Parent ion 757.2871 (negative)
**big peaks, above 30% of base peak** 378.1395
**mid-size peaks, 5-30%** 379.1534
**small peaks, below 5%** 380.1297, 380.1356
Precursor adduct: [2M-H]-
Identify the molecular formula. C20H21N5OS
Instrument: Bruker timsTOF Pro 2
Energy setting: 40 eV
CCS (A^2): 267.8
